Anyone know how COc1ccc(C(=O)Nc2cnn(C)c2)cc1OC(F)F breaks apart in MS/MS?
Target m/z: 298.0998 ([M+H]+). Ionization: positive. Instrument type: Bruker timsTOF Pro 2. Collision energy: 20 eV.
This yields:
124.0509/7.0  175.0646/2.7  200.0824/11.3  201.0362/53.1  229.0844/3.8  230.0931/33.7  278.0938/21.0  298.0999/100.0
CCS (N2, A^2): 173.5
